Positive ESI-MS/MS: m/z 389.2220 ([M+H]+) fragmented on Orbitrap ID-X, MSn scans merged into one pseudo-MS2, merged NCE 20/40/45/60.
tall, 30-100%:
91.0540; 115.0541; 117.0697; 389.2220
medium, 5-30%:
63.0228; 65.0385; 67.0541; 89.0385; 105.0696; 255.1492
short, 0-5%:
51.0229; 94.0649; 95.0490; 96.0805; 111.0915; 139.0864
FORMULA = C25H28N2O2
FRAGMENTS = 255.1492 C16H19N2O+, 117.0697 C9H9+, 115.0541 C9H7+, 91.0540 C7H7+, 65.0385 C5H5+
DIAGNOSTIC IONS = 91.0540 = benzyl/tropylium
SMILES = c1ccc(CC2COC(C3(C4=NC(Cc5ccccc5)CO4)CCCC3)=N2)cc1
